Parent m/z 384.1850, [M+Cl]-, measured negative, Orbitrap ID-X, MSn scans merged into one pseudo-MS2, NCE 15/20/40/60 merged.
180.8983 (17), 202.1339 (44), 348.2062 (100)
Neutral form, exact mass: 349.2154. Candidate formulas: C14H29ClFN7 (-0.3 ppm), C22H27N3O (+0.5 ppm), C12H25F2N9O (+1.7 ppm), C17H27F4N3 (+4.3 ppm); 12 CHNOPSFCl formulas within 5 ppm. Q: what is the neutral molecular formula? C22H27N3O. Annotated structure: O=C(CCCc1ccccc1)NC(CC(C)C)c1nc2ccccc2[nH]1.
